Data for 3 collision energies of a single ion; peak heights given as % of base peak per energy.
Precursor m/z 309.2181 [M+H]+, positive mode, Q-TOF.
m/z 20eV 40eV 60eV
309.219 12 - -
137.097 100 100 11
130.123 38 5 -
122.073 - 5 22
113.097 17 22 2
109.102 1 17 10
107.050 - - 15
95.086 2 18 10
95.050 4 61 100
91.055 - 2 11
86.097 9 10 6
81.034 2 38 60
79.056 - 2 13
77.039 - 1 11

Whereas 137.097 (C9H13O+) is the most intense fragment under gentle conditions, 95.050 (C6H7O+) prevails under harsh ones.
Annotate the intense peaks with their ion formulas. 137.097 C9H13O+; 130.123 C7H16NO+; 122.073 C8H10O+; 113.097 C7H13O+; 109.102 C8H13+; 107.050 C7H7O+; 95.086 C7H11+; 95.050 C6H7O+
Empirical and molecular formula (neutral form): C17H28N2O3
Best-matching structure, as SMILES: CC(NC(=O)NC(c1ccco1)C(C)(C)C)C1CCOCC1
